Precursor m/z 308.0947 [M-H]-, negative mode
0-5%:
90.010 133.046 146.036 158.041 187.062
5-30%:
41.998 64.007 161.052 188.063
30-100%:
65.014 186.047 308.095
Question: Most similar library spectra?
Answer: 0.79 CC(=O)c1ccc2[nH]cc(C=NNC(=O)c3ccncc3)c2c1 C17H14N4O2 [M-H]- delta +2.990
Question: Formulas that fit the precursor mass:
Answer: C16H12FN5O (-2.0 ppm), C10H20ClN5O2S (-2.1 ppm), C15H16FNO5 (+2.3 ppm), C8H14ClF2N9 (-2.9 ppm), C13H21F2NOS2 (-4.2 ppm); 21 CHNOPSFCl formulas within 5 ppm
Question: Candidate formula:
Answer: C16H12FN5O
Question: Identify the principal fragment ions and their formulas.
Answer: 186.047 C10H5FN3-, 161.052 C9H6FN2-, 65.014 C3HN2-
Question: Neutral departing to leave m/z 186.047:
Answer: C6H6N2O
Question: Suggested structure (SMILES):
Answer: O=C(NN=Cc1cn[nH]c1-c1ccc(F)cc1)c1ccncc1
Question: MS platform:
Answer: Orbitrap ID-X, MSn scans merged into one pseudo-MS2
Question: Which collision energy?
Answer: stepped or merged NCE 20/30/40/45/60
